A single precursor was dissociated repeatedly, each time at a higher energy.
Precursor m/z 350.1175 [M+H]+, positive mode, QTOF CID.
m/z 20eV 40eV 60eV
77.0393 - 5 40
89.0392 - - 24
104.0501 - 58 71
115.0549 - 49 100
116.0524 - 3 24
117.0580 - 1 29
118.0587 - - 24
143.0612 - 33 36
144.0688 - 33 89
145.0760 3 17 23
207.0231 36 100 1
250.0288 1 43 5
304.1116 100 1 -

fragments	304.1116 C15H18N3O2S+; 207.0231 C9H7N2O2S+; 144.0688 C9H8N2+; 143.0612 C9H7N2+; 116.0524 C5H10NS+; 104.0501 C7H6N+; 89.0392 C7H5+; 77.0393 C6H5+
formula	C16H19N3O4S
smiles	CC1(C(=O)O)CCCC1NS(=O)(=O)c1cnn(-c2ccccc2)c1
